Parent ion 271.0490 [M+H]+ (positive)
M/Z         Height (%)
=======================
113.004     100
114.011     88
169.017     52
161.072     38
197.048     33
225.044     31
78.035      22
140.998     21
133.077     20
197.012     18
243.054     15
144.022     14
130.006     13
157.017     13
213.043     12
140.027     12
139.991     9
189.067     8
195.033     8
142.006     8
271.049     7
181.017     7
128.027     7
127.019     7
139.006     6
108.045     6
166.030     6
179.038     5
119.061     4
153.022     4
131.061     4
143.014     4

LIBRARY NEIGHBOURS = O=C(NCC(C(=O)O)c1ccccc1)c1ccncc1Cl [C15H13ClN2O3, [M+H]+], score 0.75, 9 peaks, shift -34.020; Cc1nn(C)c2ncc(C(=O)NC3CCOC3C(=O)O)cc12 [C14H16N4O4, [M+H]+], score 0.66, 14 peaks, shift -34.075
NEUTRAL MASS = 270.0407
FORMULA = C11H11ClN2O4
FRAGMENTS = 225.044 C10H10ClN2O2+; 197.048 C9H10ClN2O+; 169.017 C7H6ClN2O+; 161.072 C9H9N2O+; 114.011 C5H5ClN+
GROUPS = carboxylic acid; amide; pyridine; aryl chloride
SMILES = O=C(NC1CCOC1C(=O)O)c1ccncc1Cl
NAME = rac-(2R,3S)-3-(3-chloropyridine-4-amido)oxolane-2-carboxylic acid
INSTRUMENT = Bruker timsTOF Pro 2
COLLISION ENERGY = 40 eV
CCS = 161.5
